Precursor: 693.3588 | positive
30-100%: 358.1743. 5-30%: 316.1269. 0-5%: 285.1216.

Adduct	[2M+Na]+
Neutral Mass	335.1845
Formula	C17H25N3O4
Precursor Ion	C34H50N6NaO8+
Groups	amide; alcohol; pyridine; piperidine
Smiles	CNC(=O)CC1(O)CCCN(C(=O)c2ccc(OC(C)C)nc2)C1
Instrument	Bruker timsTOF Pro 2
Collision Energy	20/40/60 eV combined
Ccs	266.4
